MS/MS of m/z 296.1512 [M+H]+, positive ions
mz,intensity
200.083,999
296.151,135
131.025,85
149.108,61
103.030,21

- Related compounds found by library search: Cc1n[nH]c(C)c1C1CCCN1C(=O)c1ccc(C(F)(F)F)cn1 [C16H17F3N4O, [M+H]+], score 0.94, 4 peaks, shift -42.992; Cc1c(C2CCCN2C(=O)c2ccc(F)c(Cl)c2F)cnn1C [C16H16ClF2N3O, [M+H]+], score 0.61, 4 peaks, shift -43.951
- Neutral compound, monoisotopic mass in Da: 295.1433
- Elemental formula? C16H17N5O
- Identify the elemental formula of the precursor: C16H18N5O+
- Which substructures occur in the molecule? amide, nitrile, pyridine, pyrrolidine, pyrazole
- Resolved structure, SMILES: Cc1n[nH]c(C)c1C1CCCN1C(=O)c1ccc(C#N)cn1
- Which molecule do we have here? 6-[2-(3,5-dimethyl-1H-pyrazol-4-yl)pyrrolidine-1-carbonyl]pyridine-3-carbonitrile
- Which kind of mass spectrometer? Bruker timsTOF Pro 2
- Energy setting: 20 eV
- Collision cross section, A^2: 177.0
